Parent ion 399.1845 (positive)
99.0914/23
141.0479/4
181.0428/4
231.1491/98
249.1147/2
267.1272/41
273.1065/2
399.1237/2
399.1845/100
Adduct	[M+H]+
Formula	C21H26N4O2S
Precursor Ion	C21H27N4O2S+
Smiles	Cc1ccc(CC(=O)N2CCN(CC(=O)Nc3nc4c(s3)CCC4)CC2)cc1
Instrument	Orbitrap ID-X
Collision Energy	NCE 20%
